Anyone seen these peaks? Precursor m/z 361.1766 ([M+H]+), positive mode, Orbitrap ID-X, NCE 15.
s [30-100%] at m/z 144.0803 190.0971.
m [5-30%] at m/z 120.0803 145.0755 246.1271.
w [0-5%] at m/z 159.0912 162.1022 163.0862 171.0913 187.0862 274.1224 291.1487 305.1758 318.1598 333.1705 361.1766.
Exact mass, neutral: 360.1699
Ion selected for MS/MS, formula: C20H21N6O+
Deduce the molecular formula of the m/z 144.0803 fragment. C10H10N+
Which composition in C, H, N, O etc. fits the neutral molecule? C20H20N6O
Elucidated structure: O=C(NCCc1c[nH]c2ccccc12)C(Cn1cnnn1)c1ccccc1
